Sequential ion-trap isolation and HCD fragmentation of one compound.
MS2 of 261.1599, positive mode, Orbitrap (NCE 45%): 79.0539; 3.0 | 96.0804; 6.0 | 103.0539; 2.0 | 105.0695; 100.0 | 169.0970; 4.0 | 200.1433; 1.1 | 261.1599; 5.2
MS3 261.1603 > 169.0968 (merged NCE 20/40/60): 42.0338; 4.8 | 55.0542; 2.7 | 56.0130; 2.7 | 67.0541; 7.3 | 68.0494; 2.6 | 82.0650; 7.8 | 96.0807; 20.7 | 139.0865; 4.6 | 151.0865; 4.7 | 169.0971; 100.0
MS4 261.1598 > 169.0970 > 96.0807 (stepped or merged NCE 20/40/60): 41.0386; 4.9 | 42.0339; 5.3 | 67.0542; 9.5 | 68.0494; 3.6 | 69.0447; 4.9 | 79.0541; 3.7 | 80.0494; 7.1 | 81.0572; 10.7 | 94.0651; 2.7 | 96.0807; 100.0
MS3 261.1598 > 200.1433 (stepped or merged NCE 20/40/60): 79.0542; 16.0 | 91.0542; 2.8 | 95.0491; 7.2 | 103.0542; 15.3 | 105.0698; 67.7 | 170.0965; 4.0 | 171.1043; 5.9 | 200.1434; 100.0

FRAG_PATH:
C15H21N2O2+ -(C7H8)-> C8H13N2O2+ -(C2H3NO2)-> C6H10N+
C15H21N2O2+ -(CH3NO2)-> C14H18N+
What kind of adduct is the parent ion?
[M+H]+
MolecularFormula:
C15H20N2O2
Molecule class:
Organoheterocyclic compounds / Azaspirodecane derivatives
Identify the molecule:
fenspiride
Propose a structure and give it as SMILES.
O=C1NCC2(CCN(CCc3ccccc3)CC2)O1
